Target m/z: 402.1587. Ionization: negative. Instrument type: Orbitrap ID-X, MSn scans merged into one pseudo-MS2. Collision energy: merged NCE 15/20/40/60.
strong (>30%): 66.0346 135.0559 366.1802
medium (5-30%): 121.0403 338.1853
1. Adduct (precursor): [M+Cl]-
2. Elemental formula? C21H25N3O3
3. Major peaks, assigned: 135.0559 C7H7N2O-, 121.0403 C6H5N2O-, 66.0346 C4H4N-
4. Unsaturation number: 11
5. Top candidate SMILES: O=C(CC1(Cn2cccc2)CCCCC1)Nc1ccc2c(c1)OCC(=O)N2
6. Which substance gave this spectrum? N-(3-oxo-3,4-dihydro-2H-1,4-benzoxazin-7-yl)-2-[1-(1H-pyrrol-1-ylmethyl)cyclohexyl]acetamide
